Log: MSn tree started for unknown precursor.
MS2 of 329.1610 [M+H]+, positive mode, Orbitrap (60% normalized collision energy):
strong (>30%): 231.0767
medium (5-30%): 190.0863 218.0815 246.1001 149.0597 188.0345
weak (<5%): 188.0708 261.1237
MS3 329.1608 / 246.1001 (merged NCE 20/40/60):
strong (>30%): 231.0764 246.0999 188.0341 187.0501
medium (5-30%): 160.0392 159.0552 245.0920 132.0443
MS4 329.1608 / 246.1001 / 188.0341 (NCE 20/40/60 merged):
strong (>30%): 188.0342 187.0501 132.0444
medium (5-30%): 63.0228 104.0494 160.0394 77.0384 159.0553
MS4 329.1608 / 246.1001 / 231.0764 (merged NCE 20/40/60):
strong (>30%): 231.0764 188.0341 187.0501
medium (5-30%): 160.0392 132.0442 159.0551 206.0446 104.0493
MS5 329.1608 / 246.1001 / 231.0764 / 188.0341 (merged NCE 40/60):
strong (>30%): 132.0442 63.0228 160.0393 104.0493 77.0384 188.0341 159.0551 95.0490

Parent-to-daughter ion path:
C17H21N4O3+, minus C4H7N2 gives C13H14N2O3+, minus CH3 gives C12H11N2O3+, minus C2H5N gives C10H6NO3+
{"formula": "C17H20N4O3", "smiles": "COc1ccc(OC)c2c1cc(C(=O)NCCn1ccnc1)n2C"}
